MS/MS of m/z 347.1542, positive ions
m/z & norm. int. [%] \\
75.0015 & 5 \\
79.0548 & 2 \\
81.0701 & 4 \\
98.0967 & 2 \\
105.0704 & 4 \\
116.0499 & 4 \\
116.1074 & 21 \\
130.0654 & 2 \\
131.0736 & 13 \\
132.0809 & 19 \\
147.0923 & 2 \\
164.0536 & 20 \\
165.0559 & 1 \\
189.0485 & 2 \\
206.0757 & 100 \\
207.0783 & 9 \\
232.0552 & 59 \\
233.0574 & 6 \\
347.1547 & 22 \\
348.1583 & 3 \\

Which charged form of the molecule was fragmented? [M+H]+
Formula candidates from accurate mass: C17H22N4O2S (+1.7 ppm), C9H26N6O4S2 (+3.5 ppm), C16H26O6S (+5.5 ppm), C14H18N8O3 (-9.4 ppm), C17H27FO2S2 (+9.5 ppm); 70 CHNOPSFCl formulas within 10 ppm
Formula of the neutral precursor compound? C17H22N4O2S
Fragment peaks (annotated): 232.0552 C11H10N3OS+, 206.0757 C10H12N3S+, 116.1074 C6H14NO+, 105.0704 C8H9+, 81.0701 C6H9+
Functional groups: alcohol; urea; benzene ring
Connectivity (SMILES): N(C(=O)NCC1CCC(O)C1)c1nnc(-c2cc(C)cc(C)c2)s1
Instrument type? Bruker timsTOF Pro 2
Which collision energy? 20/40/60 eV combined
CCS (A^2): 191.4
